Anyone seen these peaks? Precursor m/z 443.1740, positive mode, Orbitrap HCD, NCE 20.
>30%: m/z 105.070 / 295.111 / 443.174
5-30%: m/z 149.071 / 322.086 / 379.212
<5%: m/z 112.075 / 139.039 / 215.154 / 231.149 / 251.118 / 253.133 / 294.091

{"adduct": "[M+H]+", "fragments": "322.086 C14H16N3O4S+; 295.111 C14H19N2O3S+; 105.070 C8H9+", "formula": "C22H26N4O4S", "name": "1-{[5-(3-METHYL-1H-PYRAZOL-5-YL)FURAN-2-YL]SULFONYL}-N-[(3-METHYLPHENYL)METHYL]PIPERIDINE-4-CARBOXAMIDE", "smiles": "n1[nH]c(C)cc1-c1ccc(S(=O)(=O)N2CCC(C(=O)NCc3cccc(C)c3)CC2)o1"}
